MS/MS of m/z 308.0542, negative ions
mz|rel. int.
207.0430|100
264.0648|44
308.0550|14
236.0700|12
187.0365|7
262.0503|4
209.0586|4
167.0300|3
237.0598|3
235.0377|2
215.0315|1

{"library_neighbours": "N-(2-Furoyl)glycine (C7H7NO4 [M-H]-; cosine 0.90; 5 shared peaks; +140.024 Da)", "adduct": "[M-H]-", "neutral_mass": "309.0613", "formula": "C15H10F3NO3", "fragments": "264.0648 C14H9F3NO-; 236.0700 C13H9F3N-; 207.0430 C12H6F3-", "smiles": "O=C(O)CNC(=O)c1ccc(-c2cc(F)c(F)c(F)c2)cc1", "instrument": "Bruker timsTOF Pro 2", "collision_energy": "stepped 20/40/60 eV", "ccs": "175.1"}
